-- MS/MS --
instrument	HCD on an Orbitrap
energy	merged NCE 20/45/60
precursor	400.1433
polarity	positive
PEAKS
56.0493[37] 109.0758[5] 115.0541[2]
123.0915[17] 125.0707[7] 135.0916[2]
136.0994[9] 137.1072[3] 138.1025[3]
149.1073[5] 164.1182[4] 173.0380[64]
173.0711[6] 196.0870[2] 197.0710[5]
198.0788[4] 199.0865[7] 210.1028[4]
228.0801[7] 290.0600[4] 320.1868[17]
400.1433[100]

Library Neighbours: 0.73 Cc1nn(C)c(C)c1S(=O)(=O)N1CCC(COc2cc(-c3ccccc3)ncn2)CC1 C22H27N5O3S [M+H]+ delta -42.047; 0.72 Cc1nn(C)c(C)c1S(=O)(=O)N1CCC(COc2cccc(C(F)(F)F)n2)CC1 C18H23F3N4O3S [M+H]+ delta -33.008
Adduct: [M+H]+
Formula: C19H21N5O3S
Smiles: Cc1nn(C)c(C)c1S(=O)(=O)N1CC(n2nc(-c3ccccc3)ccc2=O)C1
